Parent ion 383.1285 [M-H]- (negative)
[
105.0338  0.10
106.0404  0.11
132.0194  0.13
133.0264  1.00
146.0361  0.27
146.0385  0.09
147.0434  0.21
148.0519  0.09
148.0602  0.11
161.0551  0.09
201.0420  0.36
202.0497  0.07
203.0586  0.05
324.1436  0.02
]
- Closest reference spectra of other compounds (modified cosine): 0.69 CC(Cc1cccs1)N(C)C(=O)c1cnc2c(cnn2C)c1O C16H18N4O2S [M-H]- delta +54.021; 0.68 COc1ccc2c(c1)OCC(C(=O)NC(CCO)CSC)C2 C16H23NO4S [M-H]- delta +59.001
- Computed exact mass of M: 384.1353
- Which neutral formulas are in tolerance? C17H24N2O6S (+0.7 ppm), C20H21ClN4O2 (+1.2 ppm), C11H24ClF3N4O5 (-7.7 ppm), C10H24F4N6OS2 (-8.2 ppm), C11H22F2N8OS2 (+8.3 ppm); 129 CHNOPSFCl formulas within 10 ppm
- MolecularFormula: C20H21ClN4O2
- Label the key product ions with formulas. 201.0420 C9H5N4O2-, 146.0361 C7H4N3O-, 132.0194 C6H2N3O-
- Key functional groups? amide, benzene ring, pyridine, pyrrolidine, imidazole, aryl chloride
- Putative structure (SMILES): Cn1cnc2[nH]c(=O)cc(C(=O)N3CCC(c4ccc(Cl)cc4)C3(C)C)c21
- Instrument: Bruker timsTOF Pro 2
- CE: 60 eV
- CCS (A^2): 202.1
